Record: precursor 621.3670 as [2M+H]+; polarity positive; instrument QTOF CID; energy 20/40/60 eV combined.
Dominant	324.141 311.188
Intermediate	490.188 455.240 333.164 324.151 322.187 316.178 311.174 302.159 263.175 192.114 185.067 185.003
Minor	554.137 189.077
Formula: C18H22N4O
Groups: amide; primary amine; benzene ring; pyrrolidine; pyrazole
Smiles: Cn1cc(-c2cccc(C(=O)N3CC(N)C4(CCC4)C3)c2)cn1
Name: 6-[3-(1-methyl-1H-pyrazol-4-yl)benzoyl]-6-azaspiro[3.4]octan-8-amine
